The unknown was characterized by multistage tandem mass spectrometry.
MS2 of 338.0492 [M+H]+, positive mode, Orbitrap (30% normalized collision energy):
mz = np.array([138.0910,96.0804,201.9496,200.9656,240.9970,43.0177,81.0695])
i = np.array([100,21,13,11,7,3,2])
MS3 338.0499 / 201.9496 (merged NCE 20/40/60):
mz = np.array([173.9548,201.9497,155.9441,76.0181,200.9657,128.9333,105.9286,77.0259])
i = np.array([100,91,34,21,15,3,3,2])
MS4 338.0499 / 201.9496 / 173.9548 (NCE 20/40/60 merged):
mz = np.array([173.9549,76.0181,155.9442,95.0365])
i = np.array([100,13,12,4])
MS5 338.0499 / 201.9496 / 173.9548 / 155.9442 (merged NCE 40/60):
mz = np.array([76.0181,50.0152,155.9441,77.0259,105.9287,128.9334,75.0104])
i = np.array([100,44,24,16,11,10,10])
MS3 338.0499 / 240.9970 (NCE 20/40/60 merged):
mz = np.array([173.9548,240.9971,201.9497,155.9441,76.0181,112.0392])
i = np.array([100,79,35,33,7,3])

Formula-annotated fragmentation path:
C14H17BrN3O2+, minus C5H7NO gives C9H10BrN2O+
1. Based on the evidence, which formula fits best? C14H16BrN3O2
2. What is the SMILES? Cc1noc(C)c1C(C)(C)NC(=O)c1ccc(Br)cn1
